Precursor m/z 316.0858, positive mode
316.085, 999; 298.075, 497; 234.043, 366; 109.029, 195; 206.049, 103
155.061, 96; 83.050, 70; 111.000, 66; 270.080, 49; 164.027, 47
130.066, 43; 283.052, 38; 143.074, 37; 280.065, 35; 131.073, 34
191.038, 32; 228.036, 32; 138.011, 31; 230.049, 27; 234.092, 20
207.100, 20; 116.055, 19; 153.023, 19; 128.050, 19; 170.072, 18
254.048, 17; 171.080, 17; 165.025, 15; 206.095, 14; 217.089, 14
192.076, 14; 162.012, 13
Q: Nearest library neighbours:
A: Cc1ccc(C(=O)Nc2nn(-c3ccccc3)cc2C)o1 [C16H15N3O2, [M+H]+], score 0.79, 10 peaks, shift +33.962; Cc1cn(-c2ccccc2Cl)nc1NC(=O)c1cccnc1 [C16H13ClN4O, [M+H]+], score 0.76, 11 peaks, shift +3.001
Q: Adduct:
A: [M+H]+
Q: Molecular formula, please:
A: C16H14ClN3O2
Q: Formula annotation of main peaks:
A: 298.075 C16H13ClN3O+; 283.052 C15H10ClN3O+; 270.080 C15H13ClN3+; 234.043 C11H9ClN3O+; 206.049 C10H9ClN3+; 111.000 C6H4Cl+; 109.029 C6H5O2+; 83.050 C5H7O+
Q: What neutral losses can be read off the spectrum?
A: H2O (water) to 298.075
Q: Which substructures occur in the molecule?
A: amide; benzene ring; furan; pyrazole; aryl chloride
Q: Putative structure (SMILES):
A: Cc1cn(-c2ccc(Cl)cc2)nc1NC(=O)c1occc1C
Q: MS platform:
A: Bruker timsTOF Pro 2
Q: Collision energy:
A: stepped 20/40/60 eV
